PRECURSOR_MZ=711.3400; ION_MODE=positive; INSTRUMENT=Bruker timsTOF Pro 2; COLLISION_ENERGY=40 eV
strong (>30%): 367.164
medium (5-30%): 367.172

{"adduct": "[2M+Na]+", "neutral_mass": "344.1736", "formula": "C19H24N2O4", "precursor_ion": "C38H48N4NaO8+"}
